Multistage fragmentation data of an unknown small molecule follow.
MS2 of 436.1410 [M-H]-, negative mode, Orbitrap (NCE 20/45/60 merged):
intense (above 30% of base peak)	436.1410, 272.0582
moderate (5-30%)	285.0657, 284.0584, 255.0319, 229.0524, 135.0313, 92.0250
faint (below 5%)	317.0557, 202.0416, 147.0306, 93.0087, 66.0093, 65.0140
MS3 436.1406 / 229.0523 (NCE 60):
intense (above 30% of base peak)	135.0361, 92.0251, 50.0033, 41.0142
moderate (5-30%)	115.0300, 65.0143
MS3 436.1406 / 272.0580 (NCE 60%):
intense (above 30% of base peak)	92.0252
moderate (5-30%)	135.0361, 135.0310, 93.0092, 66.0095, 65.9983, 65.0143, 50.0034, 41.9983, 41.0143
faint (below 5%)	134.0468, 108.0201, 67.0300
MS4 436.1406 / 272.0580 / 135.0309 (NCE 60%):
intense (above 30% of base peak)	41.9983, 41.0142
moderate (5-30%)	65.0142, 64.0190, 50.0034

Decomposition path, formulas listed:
C22H19FN5O4-, minus C7H13FO3 gives C15H6N5O-, minus C10H3N gives C5H3N4O-
formula: C22H20FN5O4
smiles: COc1ccc(CCNc2ncc3c(=O)n(-c4cccc(F)c4)c(=O)[nH]c3n2)cc1OC
